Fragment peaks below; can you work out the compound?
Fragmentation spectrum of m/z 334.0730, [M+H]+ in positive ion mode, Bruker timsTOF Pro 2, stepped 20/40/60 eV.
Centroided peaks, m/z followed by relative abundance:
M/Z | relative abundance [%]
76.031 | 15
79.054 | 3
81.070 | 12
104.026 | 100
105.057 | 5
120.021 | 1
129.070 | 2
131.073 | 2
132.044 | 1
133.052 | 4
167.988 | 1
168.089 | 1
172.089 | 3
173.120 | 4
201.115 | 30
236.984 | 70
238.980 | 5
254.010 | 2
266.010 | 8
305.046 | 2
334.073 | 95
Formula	C14H14F3NO3S
Groups	amide, benzene ring, trifluoromethyl
Smiles	C=C1CCN(C(=O)c2ccc(S(=O)(=O)C(F)(F)F)cc2)CC1
